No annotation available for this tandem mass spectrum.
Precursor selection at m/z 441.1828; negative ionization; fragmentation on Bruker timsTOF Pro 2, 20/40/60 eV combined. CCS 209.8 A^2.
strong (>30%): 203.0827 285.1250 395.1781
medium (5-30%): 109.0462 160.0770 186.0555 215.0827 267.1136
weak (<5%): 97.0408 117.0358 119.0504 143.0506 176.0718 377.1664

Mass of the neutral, [M+HCOO]- basis: 441.1828 - 44.9982 = 396.1846 Da
Elemental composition C23H25FN2O3 (-0.8 ppm, RDBE 12), picked from 93 formulas within 10 ppm.
So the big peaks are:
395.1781 C23H24FN2O3-, loss of formic acid from the adduct (CH2O2)
285.1250 C16H17N2O3-, loss of C8H9FO2
267.1136 C16H15N2O2-, loss of C8H11FO3
215.0827 C12H11N2O2-, loss of C12H15FO3
203.0827 C11H11N2O2-, loss of C13H15FO3
186.0555 C11H8NO2-, loss of C13H18FNO3
160.0770 C10H10NO-, loss of C14H16FNO4
Record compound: N-[(1S)-1-(1-benzofuran-2-yl)ethyl]-4-[(4-fluorophenyl)methyl]-4-hydroxypiperidine-1-carboxamide [C23H25FN2O3] CC(NC(=O)N1CCC(O)(Cc2ccc(F)cc2)CC1)c1cc2ccccc2o1
